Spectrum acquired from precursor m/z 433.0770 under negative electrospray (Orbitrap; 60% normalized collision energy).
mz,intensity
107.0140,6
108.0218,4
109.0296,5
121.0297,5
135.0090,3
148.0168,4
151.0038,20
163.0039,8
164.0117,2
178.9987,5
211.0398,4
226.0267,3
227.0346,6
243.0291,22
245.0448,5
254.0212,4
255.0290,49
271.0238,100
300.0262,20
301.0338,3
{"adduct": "[M-H]-", "formula": "C20H18O11", "fragments": "300.0262 C15H8O7-, 271.0238 C14H7O6-, 255.0290 C14H7O5-, 163.0039 C8H3O4-, 151.0038 C7H3O4-, 109.0296 C6H5O2-, 108.0218 C6H4O2-, 107.0140 C6H3O2-", "diagnostic_ions": "151.0038 = flavonoid A-ring RDA ion (1,3A-)", "class": "Flavonoid glycosides", "np_class": "Shikimates and Phenylpropanoids / Flavonoids / Flavonols", "groups": "phenol, alcohol, benzene ring", "name": "Avicularin", "smiles": "O=c1c(OC2OC(CO)C(O)C2O)c(-c2ccc(O)c(O)c2)oc2cc(O)cc(O)c12", "reported_from": "Psidium guajava, Polygonum aviculare, Malus pumila and 61 more"}
